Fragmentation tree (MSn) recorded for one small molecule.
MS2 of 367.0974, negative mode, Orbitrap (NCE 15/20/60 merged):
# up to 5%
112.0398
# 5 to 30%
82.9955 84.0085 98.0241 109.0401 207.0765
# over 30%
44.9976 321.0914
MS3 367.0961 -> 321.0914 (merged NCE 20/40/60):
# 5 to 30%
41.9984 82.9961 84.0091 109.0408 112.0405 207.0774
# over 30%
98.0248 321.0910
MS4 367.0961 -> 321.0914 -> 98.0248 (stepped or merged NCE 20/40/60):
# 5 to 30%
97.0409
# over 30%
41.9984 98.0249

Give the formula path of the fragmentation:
C16H19N2O6S- -(CH2O2)-> C15H17N2O4S- -(C11H13NO2S)-> C4H4NO2-
1. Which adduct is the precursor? [M+HCOO]-
2. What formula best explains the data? C15H18N2O4S
3. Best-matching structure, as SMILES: O=C(CN1C(=O)CCC1=O)NC1(c2cccs2)CCOCC1
